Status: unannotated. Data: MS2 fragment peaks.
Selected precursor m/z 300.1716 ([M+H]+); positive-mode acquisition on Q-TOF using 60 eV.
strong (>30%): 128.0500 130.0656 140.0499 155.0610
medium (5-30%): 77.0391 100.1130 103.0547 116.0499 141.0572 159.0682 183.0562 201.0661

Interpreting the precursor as [M+H]+ gives M = 300.1716 - 1.0073, i.e. 299.1643 Da.
My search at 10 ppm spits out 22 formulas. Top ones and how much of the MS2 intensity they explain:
C8H23FN7O2P +2.8 ppm, 71%
C17H21N3O2 +3.2 ppm, 100%
C10H18FN9O +8.3 ppm, 69%
C17H21N3O2 (+3.2 ppm, RDBE 9) gives the best fit to the product ions.
Can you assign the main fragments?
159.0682 C10H9NO+, loss of C7H13N2O
155.0610 C10H7N2+, loss of C7H15NO2
140.0499 C10H6N+, loss of C7H16N2O2
130.0656 C9H8N+, loss of C8H14N2O2
128.0500 C9H6N+, loss of C8H16N2O2
Matched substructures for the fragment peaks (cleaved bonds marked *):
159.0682 *Cc1cc(=O)[nH]c2ccccc12
Output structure c1ccc2[nH]c(=O)cc(CNC(=O)N(CC)CC(=C)C)c2c1, formula C17H21N3O2.
